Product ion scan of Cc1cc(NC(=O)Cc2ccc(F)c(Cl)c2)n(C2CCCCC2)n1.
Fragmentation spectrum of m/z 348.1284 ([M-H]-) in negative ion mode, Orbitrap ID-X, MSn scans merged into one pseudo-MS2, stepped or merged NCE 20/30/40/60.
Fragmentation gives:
ProductMz:
113.003 143.006 168.986 348.127
Abundance:
2 100 38 90
